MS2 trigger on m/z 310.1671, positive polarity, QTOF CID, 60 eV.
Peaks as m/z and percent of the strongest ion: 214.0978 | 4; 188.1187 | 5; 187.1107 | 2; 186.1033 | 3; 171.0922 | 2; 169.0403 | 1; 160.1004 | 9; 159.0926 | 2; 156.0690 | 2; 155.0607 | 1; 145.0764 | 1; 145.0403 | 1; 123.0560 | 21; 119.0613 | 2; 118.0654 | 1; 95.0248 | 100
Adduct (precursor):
[M+H]+
What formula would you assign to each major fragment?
214.0978 C12H12N3O+, 188.1187 C11H14N3+, 186.1033 C11H12N3+, 123.0560 C6H7N2O+, 95.0248 C4H3N2O+
Molecular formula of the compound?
C17H19N5O
Present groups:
amide; benzene ring; imidazole; pyrazole
Structure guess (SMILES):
CCn1cc(C(=O)Nc2cccc(-c3nc(C)c(C)[nH]3)c2)cn1
